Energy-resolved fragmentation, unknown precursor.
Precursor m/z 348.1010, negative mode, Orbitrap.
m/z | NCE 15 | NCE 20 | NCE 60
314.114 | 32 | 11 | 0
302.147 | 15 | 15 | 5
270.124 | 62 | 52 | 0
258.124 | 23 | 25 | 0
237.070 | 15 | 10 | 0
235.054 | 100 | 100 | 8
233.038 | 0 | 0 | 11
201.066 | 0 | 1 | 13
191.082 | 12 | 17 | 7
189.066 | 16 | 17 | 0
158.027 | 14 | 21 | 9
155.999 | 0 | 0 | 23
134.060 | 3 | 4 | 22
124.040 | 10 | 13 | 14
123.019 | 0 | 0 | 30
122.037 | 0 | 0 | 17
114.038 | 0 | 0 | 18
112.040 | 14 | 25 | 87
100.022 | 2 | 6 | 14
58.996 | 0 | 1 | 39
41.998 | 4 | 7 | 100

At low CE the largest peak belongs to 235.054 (C11H11N2O2S-); by high CE, 41.998 (CNO-) is largest.
Selected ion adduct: [M-H]-. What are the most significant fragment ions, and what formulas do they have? 314.114 C16H16N3O4-, 270.124 C15H16N3O2-, 258.124 C14H16N3O2-, 237.070 C11H13N2O2S-, 235.054 C11H11N2O2S-, 233.038 C11H9N2O2S-, 201.066 C11H9N2O2-, 191.082 C10H11N2O2-. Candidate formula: C16H19N3O4S. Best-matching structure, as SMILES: CC1=C(C(=O)O)N2C(=O)C(NC(=O)C(N)C3=CCC=CC3)C2SC1. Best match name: cephradine.
